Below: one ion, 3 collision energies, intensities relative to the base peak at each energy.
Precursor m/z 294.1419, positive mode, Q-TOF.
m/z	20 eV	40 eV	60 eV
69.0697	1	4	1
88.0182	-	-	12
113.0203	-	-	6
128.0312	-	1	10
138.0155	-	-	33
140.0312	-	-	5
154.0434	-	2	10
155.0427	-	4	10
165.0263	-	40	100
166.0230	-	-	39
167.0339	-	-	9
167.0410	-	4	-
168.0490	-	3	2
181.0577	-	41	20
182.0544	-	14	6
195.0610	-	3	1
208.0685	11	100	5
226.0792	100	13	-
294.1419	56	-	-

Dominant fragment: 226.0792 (C10H10F2N3O+) at low energy, 165.0263 (C8H3F2N2+) at high energy.
Ion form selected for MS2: [M+H]+. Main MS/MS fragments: 226.0792 C10H10F2N3O+, 208.0685 C10H8F2N3+, 182.0544 C8H6F2N3+, 165.0263 C8H3F2N2+. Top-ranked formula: C15H17F2N3O. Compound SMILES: OCCN(c1cnc2cc(F)c(F)cc2n1)C1CCCC1.
